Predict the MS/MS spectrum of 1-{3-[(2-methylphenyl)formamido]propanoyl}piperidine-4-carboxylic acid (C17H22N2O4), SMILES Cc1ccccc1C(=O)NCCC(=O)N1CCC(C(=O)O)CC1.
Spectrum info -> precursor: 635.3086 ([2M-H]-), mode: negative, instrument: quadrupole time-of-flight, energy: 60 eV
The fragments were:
major: 128.072 [C6H10NO2-] / 134.061 [C8H8NO-] / 182.082 [C9H12NO3-] / 317.150 [C17H21N2O4-]
moderate: 138.093 [C8H12NO-]
minor: 273.163 [C16H21N2O2-]
CCS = 249.4
